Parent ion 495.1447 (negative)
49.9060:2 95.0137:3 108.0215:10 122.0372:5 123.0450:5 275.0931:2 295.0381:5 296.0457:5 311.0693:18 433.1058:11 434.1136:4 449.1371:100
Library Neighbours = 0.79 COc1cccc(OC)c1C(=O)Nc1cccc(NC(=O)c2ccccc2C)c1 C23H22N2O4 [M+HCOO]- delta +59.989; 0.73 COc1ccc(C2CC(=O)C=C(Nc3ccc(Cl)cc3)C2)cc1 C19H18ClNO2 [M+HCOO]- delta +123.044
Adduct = [M+HCOO]-
Neutral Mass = 450.1459
Candidate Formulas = C24H23ClN4O3 (+1.4 ppm), C16H33Cl2FN4OS2 (+1.8 ppm), C18H24ClN8O2P (+3.7 ppm); 135 CHNOPSFCl formulas within 5 ppm
Formula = C24H23ClN4O3
Precursor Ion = C25H24ClN4O5-
Groups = amide; methoxy; aniline nitrogen; benzene ring; imidazole; aryl chloride
Smiles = COc1cc(OC)cc(C(=O)Nc2ccc(Cl)c(-c3nc4ccc(N(C)C)cc4[nH]3)c2)c1
Name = HhAntag
Instrument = Orbitrap ID-X, MSn scans merged into one pseudo-MS2
Collision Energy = merged NCE 15/20/40/60
